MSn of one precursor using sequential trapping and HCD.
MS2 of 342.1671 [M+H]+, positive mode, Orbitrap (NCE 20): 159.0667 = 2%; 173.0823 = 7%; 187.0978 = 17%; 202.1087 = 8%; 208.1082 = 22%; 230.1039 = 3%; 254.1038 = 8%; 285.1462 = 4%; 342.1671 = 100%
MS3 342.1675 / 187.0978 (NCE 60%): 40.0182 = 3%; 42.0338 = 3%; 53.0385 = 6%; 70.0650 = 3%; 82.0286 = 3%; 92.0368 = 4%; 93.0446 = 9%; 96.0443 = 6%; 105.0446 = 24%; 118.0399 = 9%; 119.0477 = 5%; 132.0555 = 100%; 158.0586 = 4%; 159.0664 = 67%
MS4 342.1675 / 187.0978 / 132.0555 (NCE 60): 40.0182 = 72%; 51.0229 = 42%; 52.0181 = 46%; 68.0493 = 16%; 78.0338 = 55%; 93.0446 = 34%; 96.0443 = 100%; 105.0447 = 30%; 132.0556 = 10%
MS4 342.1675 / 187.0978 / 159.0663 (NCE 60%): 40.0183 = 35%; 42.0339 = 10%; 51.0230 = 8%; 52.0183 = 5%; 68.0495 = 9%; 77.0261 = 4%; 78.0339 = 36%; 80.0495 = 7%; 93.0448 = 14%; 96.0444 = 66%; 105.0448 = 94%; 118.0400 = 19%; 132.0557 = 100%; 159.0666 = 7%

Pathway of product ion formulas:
C16H20N7O2+, minus C6H9N3O2 gives C10H11N4+, minus C3H5N gives C7H6N3+
C16H20N7O2+, minus C6H9N3O2 gives C10H11N4+, minus C2H4 gives C8H7N4+
Formula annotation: C16H19N7O2. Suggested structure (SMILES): Cn1c(N2CCC(Nc3ncnn4cccc34)C2)cc(=O)n(C)c1=O.
